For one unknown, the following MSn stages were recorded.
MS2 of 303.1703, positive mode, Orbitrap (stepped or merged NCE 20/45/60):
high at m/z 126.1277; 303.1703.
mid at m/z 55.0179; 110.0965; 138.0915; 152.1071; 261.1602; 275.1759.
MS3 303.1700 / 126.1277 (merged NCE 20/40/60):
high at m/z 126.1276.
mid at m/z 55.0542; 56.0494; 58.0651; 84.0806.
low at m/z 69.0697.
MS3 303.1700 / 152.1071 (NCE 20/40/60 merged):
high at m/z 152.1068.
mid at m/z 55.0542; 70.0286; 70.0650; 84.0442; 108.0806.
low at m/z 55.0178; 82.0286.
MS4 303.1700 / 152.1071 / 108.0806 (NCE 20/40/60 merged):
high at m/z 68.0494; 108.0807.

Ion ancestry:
C17H23N2O3+, minus C9H7NO3 gives C8H16N+
C17H23N2O3+, minus C8H9NO2 gives C9H14NO+, minus C2H4O gives C7H10N+
1. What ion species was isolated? [M+H]+
2. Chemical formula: C17H22N2O3
3. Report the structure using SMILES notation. COc1ccc(N2C(=O)CC(N3CCC(C)CC3)C2=O)cc1
4. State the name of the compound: 1-(4-Methoxyphenyl)-3-(4-methyl-1-piperidinyl)-2,5-pyrrolidinedione
